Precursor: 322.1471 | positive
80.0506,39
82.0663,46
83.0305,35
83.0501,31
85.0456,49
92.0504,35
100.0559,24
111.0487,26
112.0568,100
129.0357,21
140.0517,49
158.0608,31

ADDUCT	[M+H]+
NEUTRAL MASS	321.1388
CANDIDATE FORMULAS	C15H17F2N5O (-0.9 ppm), C14H21F2NO5 (+3.3 ppm), C14H22ClF2N3O (-6.6 ppm), C17H20FNO4 (+6.8 ppm); 32 CHNOPSFCl formulas within 10 ppm
FORMULA	C14H21F2NO5
PRECURSOR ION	C14H22F2NO5+
GROUPS	ester, alcohol, carbamate, piperidine
SMILES	CCOC(=O)C(F)(F)C1(O)CCN(C(=O)OCC2CC2)CC1
INSTRUMENT	Bruker timsTOF Pro 2
COLLISION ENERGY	60 eV
